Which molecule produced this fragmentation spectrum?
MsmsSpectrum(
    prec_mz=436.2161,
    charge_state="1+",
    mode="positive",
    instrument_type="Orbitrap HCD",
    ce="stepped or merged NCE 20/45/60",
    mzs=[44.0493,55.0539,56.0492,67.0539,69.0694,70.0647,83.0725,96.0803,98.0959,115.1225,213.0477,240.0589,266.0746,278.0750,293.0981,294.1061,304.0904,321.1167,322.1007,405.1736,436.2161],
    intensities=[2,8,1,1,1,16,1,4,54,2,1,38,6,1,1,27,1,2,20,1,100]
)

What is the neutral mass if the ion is [M+H]+? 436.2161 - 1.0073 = 435.2088 Da.
Accurate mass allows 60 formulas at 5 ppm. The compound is C24H29N5OS (-1.1 ppm, 13 rings plus double bonds).
Key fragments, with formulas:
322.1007 C18H16N3OS+, loss of C6H14N2
294.1061 C17H16N3S+, loss of C7H14N2O
240.0589 C13H10N3S+, loss of C11H20N2O
98.0959 C6H12N+, loss of C18H18N4OS
70.0647 C4H8N+, loss of C20H22N4OS
Answer: N-(1-METHYLPIPERIDIN-4-YL)-1-{5-PHENYL-[1,3]THIAZOLO[5,4-B]PYRIDIN-2-YL}PIPERIDINE-4-CARBOXAMIDE; C24H29N5OS; CN1CCC(NC(=O)C2CCN(c3nc4ccc(-c5ccccc5)nc4s3)CC2)CC1
